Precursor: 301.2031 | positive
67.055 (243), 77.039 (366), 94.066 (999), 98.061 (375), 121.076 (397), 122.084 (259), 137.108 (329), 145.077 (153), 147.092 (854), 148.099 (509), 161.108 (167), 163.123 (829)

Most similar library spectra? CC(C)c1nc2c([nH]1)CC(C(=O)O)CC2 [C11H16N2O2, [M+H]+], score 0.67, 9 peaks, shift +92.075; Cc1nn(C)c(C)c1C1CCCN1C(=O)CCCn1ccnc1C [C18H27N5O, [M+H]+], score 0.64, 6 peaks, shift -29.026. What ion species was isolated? [M+H]+. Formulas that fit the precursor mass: C17H24N4O (+2.7 ppm), C17H32S2 (+4.3 ppm), C12H24F4N4 (+7.0 ppm), C16H28O5 (+7.2 ppm), C10H21FN10 (+7.8 ppm); 11 CHNOPSFCl formulas within 10 ppm. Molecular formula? C17H24N4O. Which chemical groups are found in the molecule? amide; imidazole. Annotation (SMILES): CC(C)c1nc2c([nH]1)CC(C(=O)NCCn1cccc1)CC2. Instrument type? Bruker timsTOF Pro 2. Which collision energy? 60 eV. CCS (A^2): 171.6.
